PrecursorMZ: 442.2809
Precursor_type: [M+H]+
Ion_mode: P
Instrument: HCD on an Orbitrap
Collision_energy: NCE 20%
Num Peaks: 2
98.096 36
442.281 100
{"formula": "C24H35N5O3", "groups": "amide, tertiary amine, benzene ring, piperidine, morpholine, pyrimidine", "smiles": "CC(C)CN(C(=O)C1CN(Cc2nc3ccccc3c(=O)[nH]2)CCO1)C1CCN(C)CC1"}
